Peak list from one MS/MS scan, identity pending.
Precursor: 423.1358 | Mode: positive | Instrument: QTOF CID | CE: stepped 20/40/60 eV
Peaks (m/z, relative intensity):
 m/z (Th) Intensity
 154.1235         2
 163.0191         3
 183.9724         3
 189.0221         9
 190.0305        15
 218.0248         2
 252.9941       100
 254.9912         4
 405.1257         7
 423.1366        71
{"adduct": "[M+H]+", "neutral_mass": "422.1276", "precursor_ion": "C20H25Cl2N4O2+", "fragments": "405.1257 C20H23Cl2N4O+, 252.9941 C11H7Cl2N2O+, 189.0221 C10H6ClN2+", "neutral_losses": "H2O (water) to 405.1257", "formula": "C20H24Cl2N4O2", "rdbe": "10", "groups": "amide, primary amine, benzene ring, piperidine, pyrazole, aryl chloride", "name": "1-{8-[1-(2,4-dichlorophenyl)-5-methyl-1H-pyrazole-3-carbonyl]-2-oxa-8-azaspiro[4.5]decan-3-yl}methanamine", "smiles": "Cc1cc(C(=O)N2CCC3(CC2)COC(CN)C3)nn1-c1ccc(Cl)cc1Cl"}
